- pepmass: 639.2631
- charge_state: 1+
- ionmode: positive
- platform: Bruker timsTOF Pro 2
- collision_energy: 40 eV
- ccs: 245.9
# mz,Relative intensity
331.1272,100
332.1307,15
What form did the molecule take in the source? [2M+Na]+. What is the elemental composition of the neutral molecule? C15H20N2O5. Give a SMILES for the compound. COc1cccnc1C(=O)NCC(C(=O)O)C1CCOCC1.
